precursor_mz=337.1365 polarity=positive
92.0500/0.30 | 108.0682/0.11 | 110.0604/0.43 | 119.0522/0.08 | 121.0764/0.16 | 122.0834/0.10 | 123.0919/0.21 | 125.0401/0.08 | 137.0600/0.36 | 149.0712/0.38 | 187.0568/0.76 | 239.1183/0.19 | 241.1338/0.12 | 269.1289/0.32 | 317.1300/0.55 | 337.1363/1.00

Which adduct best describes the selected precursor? [M+H]+. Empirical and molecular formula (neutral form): C17H18F2N2O3. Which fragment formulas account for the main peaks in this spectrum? 317.1300 C17H18FN2O3+; 187.0568 C9H9F2O2+; 149.0712 C8H9N2O+. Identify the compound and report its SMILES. O=C(Cc1ccc(OC)c(OC(F)F)c1)N(C)c1cccnc1C. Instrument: Bruker timsTOF Pro 2. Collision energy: 20/40/60 eV combined. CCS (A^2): 172.4.
